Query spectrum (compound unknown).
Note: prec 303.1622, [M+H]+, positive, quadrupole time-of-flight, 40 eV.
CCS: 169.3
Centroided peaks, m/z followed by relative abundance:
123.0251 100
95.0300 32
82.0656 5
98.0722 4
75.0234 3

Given [M+H]+, one obtains M = 303.1622 - 1.0073 = 302.1549 Da.
Taking C16H19FN4O from the 24 candidates at 10 ppm (+2.1 ppm error, RDBE 9).
Fragments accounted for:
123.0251 C7H4FO+, loss of C9H16N4
98.0722 C4H8N3+, loss of C12H12FNO
95.0300 C6H4F+, loss of C10H16N4O
82.0656 C5H8N+, loss of C11H12FN3O
Bond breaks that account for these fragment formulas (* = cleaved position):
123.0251 *C(=O)c1cccc(F)c1
98.0722 *c1nncn1CC
95.0300 *c1cccc(F)c1
82.0656 *C1CCN(*)CC1
So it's CCn1cnnc1C1CCN(C(=O)c2cccc(F)c2)CC1, which fits C16H19FN4O.
